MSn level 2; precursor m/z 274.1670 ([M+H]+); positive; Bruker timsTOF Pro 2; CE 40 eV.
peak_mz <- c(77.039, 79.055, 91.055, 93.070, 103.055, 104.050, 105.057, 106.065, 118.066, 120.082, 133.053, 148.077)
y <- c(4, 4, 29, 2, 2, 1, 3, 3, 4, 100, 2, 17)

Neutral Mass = 273.1590
Formula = C14H19N5O
Smiles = CN(C(=O)Cn1nnnc1C(C)(C)C)c1ccccc1
